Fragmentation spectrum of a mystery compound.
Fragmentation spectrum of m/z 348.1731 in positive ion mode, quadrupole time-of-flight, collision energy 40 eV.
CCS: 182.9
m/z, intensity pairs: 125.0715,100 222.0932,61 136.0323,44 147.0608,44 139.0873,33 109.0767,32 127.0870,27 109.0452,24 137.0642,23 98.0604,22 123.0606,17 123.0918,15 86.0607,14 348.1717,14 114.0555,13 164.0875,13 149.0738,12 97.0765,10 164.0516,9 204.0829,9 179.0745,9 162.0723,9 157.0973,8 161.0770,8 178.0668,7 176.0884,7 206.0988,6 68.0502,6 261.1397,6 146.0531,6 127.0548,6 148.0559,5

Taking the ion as [M+H]+, the neutral mass is 348.1731 - 1.0073 = 347.1658 Da.
10 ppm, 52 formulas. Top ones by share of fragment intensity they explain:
C11H22FN9OS +1.8 ppm, 97%
C18H22FN3O3 +3.8 ppm, 99%
C13H20F3N7O -6.7 ppm, 93%
C12H23FN7O2P +6.7 ppm, 99%
Equal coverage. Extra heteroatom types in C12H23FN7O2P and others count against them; C18H22FN3O3 stands (+3.8 ppm, RDBE 9).
Product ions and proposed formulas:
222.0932 C12H13FNO2+, loss of C6H10N2O
147.0608 C10H8F+, loss of C8H15N3O3
127.0870 C6H11N2O+, loss of C12H12FNO2
125.0715 C6H9N2O+, loss of C12H14FNO2
109.0452 C7H6F+, loss of C11H17N3O3; fluorobenzyl
The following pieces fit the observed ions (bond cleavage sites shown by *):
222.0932 *CC(=O)N1CC(O)CC1c1ccc(F)cc1
127.0870 *Oc1c(C)nn(C)c1C
125.0715 *Oc1c(C)nn(C)c1C
109.0452 *C(*)c1ccc(F)cc1
Our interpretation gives 1-[2-(4-fluorophenyl)-4-hydroxypyrrolidin-1-yl]-2-[(1,3,5-trimethyl-1H-pyrazol-4-yl)oxy]ethan-1-one (C18H22FN3O3): Cc1nn(C)c(C)c1OCC(=O)N1CC(O)CC1c1ccc(F)cc1
